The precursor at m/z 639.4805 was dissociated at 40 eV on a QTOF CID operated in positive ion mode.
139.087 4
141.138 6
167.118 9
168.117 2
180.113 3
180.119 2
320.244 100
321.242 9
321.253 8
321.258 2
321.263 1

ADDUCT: [2M+H]+
FORMULA: C17H29N5O
PRECURSOR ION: C34H59N10O2+
FRAGMENTS: 320.244 C17H30N5O+, 167.118 C9H15N2O+, 141.138 C8H17N2+, 139.087 C7H11N2O+
NAME: (1R)-N-[3,5-dimethyl-1-(propan-2-yl)-1H-pyrazol-4-yl]-3-methyl-3,9-diazabicyclo[4.2.1]nonane-9-carboxamide
SMILES: Cc1nn(C(C)C)c(C)c1NC(=O)N1C2CCC1CN(C)CC2
